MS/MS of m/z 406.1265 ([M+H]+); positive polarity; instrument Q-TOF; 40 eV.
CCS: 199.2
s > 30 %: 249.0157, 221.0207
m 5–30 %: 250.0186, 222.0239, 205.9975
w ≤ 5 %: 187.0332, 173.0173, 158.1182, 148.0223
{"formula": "C19H23N3O3S2", "fragments": "249.0157 C11H9N2OS2+; 221.0207 C10H9N2S2+; 205.9975 C9H6N2S2+; 173.0173 C9H5N2S+", "rdbe": "10", "groups": "ester, amide, thioether, piperidine, thiophene, pyrimidine", "smiles": "CCOC(=O)C1CCN(C(=O)CSc2ncnc3sc4c(c23)CCC4)CC1"}
